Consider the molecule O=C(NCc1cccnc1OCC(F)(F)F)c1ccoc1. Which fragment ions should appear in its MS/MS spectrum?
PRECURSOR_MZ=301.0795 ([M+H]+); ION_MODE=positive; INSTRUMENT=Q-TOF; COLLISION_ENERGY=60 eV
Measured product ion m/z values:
# abundant [> 30 %]
92.0497 [C6H6N+]; 93.0570 [C6H7N+]; 95.0129 [C5H3O2+]
# less abundant [5–30 %]
110.0402; 65.0387; 162.0532 [C7H7F3N+]; 78.0343 [C5H4N+]; 142.0468 [C7H6F2N+]; 110.0215; 83.0292; 102.0342 [C7H4N+]; 112.0560; 123.0554 [C6H7N2O+]; 122.0403
# low abundance [≤ 5 %]
83.0103 [C2H2F3+]; 190.0476 [C8H7F3NO+]; 80.0492 [C5H6N+]
